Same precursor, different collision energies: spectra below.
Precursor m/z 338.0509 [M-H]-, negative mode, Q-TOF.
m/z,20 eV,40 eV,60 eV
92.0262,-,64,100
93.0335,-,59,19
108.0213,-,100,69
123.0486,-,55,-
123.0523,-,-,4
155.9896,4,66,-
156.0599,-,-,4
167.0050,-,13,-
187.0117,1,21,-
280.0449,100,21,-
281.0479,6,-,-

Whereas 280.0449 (C13H11FNO3S-) is the most intense fragment under gentle conditions, 92.0262 (C6H4O-) prevails under harsh ones.
Fragments: 280.0449 C13H11FNO3S-; 187.0117 C7H6FNO2S-; 167.0050 C7H5NO2S-; 93.0335 C6H5O-; 92.0262 C6H4O-
Formula: C15H14FNO5S
Smiles: Cc1ccc(F)c(NS(=O)(=O)c2ccc(OCC(=O)O)cc2)c1
